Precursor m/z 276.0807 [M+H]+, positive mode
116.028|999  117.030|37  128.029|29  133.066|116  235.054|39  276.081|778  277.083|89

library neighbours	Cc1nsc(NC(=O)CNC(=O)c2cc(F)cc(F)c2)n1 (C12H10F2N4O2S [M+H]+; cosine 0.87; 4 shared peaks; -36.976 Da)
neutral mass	275.0728
formula	C13H13N3O2S
precursor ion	C13H14N3O2S+
fragments	133.066 C9H9O+; 116.028 C3H6N3S+
smiles	Cc1nsc(NC(=O)C2COc3ccccc3C2)n1
instrument	Bruker timsTOF Pro 2
collision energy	20 eV
ccs	160.8
